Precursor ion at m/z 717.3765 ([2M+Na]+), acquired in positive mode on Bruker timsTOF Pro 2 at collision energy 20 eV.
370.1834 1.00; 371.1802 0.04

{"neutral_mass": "347.1933", "formula": "C15H24F3N5O"}
